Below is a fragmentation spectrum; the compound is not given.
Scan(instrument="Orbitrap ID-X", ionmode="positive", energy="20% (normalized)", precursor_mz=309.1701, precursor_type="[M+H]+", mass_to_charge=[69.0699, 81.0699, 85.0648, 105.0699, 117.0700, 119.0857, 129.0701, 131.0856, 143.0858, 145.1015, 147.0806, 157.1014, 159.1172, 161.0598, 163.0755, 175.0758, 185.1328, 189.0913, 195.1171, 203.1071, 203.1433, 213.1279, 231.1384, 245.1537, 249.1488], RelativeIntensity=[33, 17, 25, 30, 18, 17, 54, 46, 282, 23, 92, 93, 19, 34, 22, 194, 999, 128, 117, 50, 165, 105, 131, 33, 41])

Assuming [M+H]+, what neutral mass results? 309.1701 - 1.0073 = 308.1628 Da.
There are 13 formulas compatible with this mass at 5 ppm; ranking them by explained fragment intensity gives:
C17H24O5 +1.5 ppm, 92%
C18H20N4O -2.9 ppm, 77%
C11H25N4O4P +4.8 ppm, 69%
In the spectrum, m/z 175.0758 is attributed to C11H11O2+ from C17H24O5, which C18H20N4O cannot reproduce.
Given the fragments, C17H24O5 is the most plausible formula (+1.5 ppm; RDBE 6).
Taking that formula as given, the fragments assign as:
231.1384 C15H19O2+, loss of C2H6O3
203.1433 C14H19O+, loss of C3H6O4
195.1171 C15H15+, loss of C2H10O5
189.0913 C12H13O2+, loss of C5H12O3
185.1328 C14H17+, loss of C3H8O5
175.0758 C11H11O2+, loss of C6H14O3
143.0858 C11H11+, loss of C6H14O5
Bond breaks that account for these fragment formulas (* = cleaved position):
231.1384 *CCCC(C)C1=C(C)CC2OC(=O)C(=C)C2C1*
189.0913 *C(C)C1=C(C)CC2OC(=O)C(=C)C2C1*
Natural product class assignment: Terpenoids > Sesquiterpenoids > Germacrane sesquiterpenoids
Organism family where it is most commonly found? Asteraceae
The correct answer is Inulicin, C17H24O5, SMILES C=C1C(=O)OC2CC(C)=C(C(C)CCCOC(C)=O)C(O)C12.
